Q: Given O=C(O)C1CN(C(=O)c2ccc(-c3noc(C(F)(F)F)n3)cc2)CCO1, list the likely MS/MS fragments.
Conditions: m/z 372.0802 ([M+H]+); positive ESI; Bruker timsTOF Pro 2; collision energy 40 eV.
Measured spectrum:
abundant (over 30%): [241.023 [C10H4F3N2O2+]]
less abundant (5 to 30%): [144.032, 213.027 [C9H4F3N2O+]]
low abundance (up to 5%): [90.034 [C6H4N+], 116.037 [C7H4N2+], 163.031, 193.021 [C9H3F2N2O+]]
Collision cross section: 182.8
